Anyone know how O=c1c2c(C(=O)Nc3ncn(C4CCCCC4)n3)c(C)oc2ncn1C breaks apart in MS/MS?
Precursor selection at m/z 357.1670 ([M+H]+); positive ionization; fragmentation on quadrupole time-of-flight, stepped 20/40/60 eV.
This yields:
122.024 (2) 150.019 (9) 188.051 (3) 191.046 (100) [C9H7N2O3+] 209.056 (6) 257.079 (7) [C11H9N6O2+] 275.089 (31) [C11H11N6O3+] 339.157 (5) [C17H19N6O2+] 357.168 (57) [C17H21N6O3+]
Collision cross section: 187.5
